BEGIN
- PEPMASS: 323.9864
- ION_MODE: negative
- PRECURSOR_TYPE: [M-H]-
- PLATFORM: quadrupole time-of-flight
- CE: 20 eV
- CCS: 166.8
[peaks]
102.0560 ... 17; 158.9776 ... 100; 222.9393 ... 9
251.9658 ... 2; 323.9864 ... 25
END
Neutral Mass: 324.9942
Formula: C11H13Cl2NO4S
Rdbe: 5
Smiles: CC(C(=O)O)N(C)S(=O)(=O)Cc1c(Cl)cccc1Cl
